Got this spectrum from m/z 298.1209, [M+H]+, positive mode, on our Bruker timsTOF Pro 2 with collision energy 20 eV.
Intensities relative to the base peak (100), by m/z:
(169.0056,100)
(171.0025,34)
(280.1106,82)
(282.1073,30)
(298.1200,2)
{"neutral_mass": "297.1132", "precursor_ion": "C15H21ClNO3+", "fragments": "280.1106 C15H19ClNO2+; 169.0056 C8H6ClO2+", "neutral_losses": "H2O (water) to 280.1106", "formula": "C15H20ClNO3", "rdbe": "6", "groups": "amide; alcohol; methoxy; benzene ring; pyrrolidine; aryl chloride", "smiles": "C1CCC(C(C)(C)O)N1C(=O)c1ccc(Cl)c(OC)c1", "name": "2-[1-(4-chloro-3-methoxybenzoyl)pyrrolidin-2-yl]propan-2-ol"}
